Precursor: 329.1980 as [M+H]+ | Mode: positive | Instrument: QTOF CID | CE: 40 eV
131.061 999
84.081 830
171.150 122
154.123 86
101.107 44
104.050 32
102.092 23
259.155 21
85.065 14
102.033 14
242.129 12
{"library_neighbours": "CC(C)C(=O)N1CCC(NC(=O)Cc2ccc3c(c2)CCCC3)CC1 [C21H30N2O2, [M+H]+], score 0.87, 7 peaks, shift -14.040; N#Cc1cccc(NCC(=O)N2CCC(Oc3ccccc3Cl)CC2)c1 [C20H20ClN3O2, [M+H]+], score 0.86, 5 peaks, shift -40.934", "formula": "C18H24N4O2", "fragments": "171.150 C9H19N2O+, 131.061 C8H7N2+, 84.081 C5H10N+", "smiles": "C1(NC(=O)C(C)C)CCCN(C(=O)CNc2ccc(C#N)cc2)C1"}
